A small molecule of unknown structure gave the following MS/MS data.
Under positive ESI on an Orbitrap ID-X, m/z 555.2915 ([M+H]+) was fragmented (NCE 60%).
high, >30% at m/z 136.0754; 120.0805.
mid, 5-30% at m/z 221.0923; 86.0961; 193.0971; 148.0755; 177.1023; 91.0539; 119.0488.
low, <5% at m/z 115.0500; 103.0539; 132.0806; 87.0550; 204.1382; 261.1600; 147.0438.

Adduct [M+H]+ -> M = 555.2915 - 1.0073 = 554.2842 Da
Even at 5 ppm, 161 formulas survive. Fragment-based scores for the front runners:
C22H39N10O5P 0.0 ppm, 100%
C23H39ClN10O4 -0.4 ppm, 100%
C23H38F4N6O5 +0.4 ppm, 100%
C27H42N2O10 +0.5 ppm, 100%
C28H38N6O6 -1.9 ppm, 100%
Equally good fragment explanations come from C28H38N6O6 and C27H42N2O10. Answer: C28H38N6O6, with -1.9 ppm error and RDBE 13.
Can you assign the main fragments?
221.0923 C11H13N2O3+, loss of C17H26N4O3
193.0971 C10H13N2O2+, loss of C18H26N4O4
177.1023 C10H13N2O+, loss of C18H26N4O5
148.0755 C9H10NO+, loss of C19H29N5O5
136.0754 C8H10NO+, loss of C20H29N5O5; tyrosine immonium
120.0805 C8H10N+, loss of C20H29N5O6; phenylalanine immonium
86.0961 C5H12N+, loss of C23H27N5O6; leucine/isoleucine immonium
Bond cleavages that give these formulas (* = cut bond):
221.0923 *C(=O)CNC(=O)C(N)Cc1ccc(O)cc1
193.0971 *CNC(=O)C(N)Cc1ccc(O)cc1
136.0754 *C(N)Cc1ccc(O)cc1
86.0961 *NC(*)CC(C)C
Identified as Leu-Enkephalin amide (C28H38N6O6); SMILES: CC(C)CC(NC(=O)C(Cc1ccccc1)NC(=O)CNC(=O)CNC(=O)C(N)Cc1ccc(O)cc1)C(N)=O
